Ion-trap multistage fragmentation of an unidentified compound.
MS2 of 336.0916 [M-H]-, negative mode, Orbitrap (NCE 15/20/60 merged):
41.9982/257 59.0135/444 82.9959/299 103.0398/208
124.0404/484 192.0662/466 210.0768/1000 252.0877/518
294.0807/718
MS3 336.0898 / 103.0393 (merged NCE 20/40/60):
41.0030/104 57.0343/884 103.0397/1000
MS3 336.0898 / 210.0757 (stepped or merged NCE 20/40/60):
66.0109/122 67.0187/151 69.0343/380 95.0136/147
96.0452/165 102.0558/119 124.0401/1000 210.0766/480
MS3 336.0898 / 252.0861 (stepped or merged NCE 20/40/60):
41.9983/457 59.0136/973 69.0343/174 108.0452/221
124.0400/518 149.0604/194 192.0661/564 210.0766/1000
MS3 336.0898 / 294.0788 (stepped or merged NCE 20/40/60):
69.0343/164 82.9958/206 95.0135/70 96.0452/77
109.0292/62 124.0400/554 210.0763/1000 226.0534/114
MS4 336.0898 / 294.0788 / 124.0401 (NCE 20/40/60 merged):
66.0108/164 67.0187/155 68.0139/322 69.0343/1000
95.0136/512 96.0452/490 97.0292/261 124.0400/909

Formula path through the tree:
C16H18NO5S-, minus C6H6OS gives C10H12NO4-
C16H18NO5S-, minus C2H2O gives C14H16NO4S-, minus C8H10O2S gives C6H6NO2-
Formula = C16H19NO5S
Smiles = CC(=O)OC(C)(C)C(=O)NCC(O)(c1ccco1)c1cccs1
